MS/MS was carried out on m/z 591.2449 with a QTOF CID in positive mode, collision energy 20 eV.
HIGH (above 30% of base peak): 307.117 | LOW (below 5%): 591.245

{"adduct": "[2M+Na]+", "formula": "C15H16N4O2"}
